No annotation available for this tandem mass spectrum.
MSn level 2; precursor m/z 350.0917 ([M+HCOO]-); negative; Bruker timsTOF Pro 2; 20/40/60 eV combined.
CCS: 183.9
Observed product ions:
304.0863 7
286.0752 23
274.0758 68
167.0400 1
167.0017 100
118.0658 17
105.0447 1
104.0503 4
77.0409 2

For [M+HCOO]- the neutral molecule weighs 350.0917 - 44.9982 = 305.0935.
50 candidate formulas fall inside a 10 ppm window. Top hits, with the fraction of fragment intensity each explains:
C10H13F2N5O4 -0.2 ppm, 100%
C12H19NO6S +0.6 ppm, 100%
C8H16ClN9S -1.0 ppm, 100%
C15H16ClN3O2 +1.3 ppm, 100%
C11H9F2N9 -4.6 ppm, 100%
Coverage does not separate C15H16ClN3O2 from C11H9F2N9; the formula is C15H16ClN3O2 (+1.3 ppm, RDBE 9).
Fragment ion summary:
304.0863 C15H15ClN3O2-, loss of formic acid from the adduct (CH2O2)
286.0752 C15H13ClN3O-, loss of CH4O3
274.0758 C14H13ClN3O-, loss of C2H4O3
167.0017 C7H4ClN2O-, loss of C9H13NO3
118.0658 C8H8N-, loss of C8H9ClN2O4
104.0503 C7H6N-, loss of C9H11ClN2O4
Fragmentation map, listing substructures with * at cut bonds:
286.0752 *CC(NC(=O)NCc1ccc(Cl)cn1)c1ccccc1
274.0758 *C(NC(=O)NCc1ccc(Cl)cn1)c1ccccc1
167.0017 *C(=O)NCc1ccc(Cl)cn1
118.0658 *CC(N*)c1ccccc1
Verdict: O=C(NCc1ccc(Cl)cn1)NC(CO)c1ccccc1 (formula C15H16ClN3O2).
